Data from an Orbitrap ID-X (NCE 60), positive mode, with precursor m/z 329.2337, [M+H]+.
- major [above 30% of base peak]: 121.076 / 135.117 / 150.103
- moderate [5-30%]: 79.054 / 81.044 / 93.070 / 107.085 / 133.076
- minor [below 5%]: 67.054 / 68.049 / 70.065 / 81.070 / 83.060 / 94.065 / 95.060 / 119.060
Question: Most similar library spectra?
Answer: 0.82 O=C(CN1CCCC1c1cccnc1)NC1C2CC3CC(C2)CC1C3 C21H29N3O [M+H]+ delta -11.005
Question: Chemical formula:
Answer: C19H28N4O
Question: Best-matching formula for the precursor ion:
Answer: C19H29N4O+
Question: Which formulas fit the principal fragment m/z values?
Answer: 150.103 C8H12N3+, 135.117 C10H15+, 121.076 C7H9N2+
Question: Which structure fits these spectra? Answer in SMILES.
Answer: C1C2CC3CC(C2)C(NC(=O)CN2CCCC2c2ccn[nH]2)C1C3
